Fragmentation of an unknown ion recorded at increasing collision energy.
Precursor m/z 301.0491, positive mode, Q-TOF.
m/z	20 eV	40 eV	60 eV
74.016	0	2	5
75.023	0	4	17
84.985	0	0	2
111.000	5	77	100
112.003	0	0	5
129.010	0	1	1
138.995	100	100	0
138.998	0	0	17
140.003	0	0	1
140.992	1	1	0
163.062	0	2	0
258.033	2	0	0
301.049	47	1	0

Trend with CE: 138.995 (C7H4ClO+) dominant early, 111.000 (C6H4Cl+) dominant late.
ADDUCT	[M+H]+
FRAGMENTS	138.995 C7H4ClO+, 111.000 C6H4Cl+, 75.023 C6H3+
FORMULA	C14H9ClN4O2
SMILES	O=C(Oc1ccc(-n2cnnn2)cc1)c1cccc(Cl)c1
NAME	4-(1H-1,2,3,4-tetrazol-1-yl)phenyl 3-chlorobenzoate
